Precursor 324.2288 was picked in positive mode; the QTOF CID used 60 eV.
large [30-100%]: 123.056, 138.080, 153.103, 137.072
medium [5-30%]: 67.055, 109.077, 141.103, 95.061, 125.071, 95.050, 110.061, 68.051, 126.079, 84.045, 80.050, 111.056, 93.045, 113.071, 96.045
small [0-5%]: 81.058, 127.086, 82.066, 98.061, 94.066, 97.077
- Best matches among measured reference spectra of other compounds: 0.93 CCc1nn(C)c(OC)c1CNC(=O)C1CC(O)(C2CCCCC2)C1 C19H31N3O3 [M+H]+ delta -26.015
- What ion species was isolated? [M+H]+
- Best-fit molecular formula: C17H29N3O3
- Peak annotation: 153.103 C8H13N2O+, 138.080 C7H10N2O+, 123.056 C6H7N2O+
- Substructures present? amide; methoxy; pyrazole
- Output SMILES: O(C)c1c(CNC(=O)C2CCCOC2C(C)C)c(CC)nn1C
- Proposed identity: N-[(3-ethyl-5-methoxy-1-methyl-1H-pyrazol-4-yl)methyl]-2-(propan-2-yl)oxane-3-carboxamide
